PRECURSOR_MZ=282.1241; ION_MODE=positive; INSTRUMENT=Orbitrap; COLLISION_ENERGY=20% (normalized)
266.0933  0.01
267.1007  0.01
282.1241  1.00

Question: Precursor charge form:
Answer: [M+H]+
Question: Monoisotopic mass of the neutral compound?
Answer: 281.1164
Question: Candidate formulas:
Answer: C7H17FN7O2P (+1.0 ppm), C9H15N9S (-1.0 ppm), C16H15N3O2 (+1.4 ppm), C11H18F3N3S (-1.9 ppm), C14H20NO3P (-4.5 ppm); 12 CHNOPSFCl formulas within 5 ppm
Question: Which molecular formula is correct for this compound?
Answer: C16H15N3O2
Question: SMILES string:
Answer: c12cc(OC)c(OC)cc1c(Nc1ccccc1)ncn2
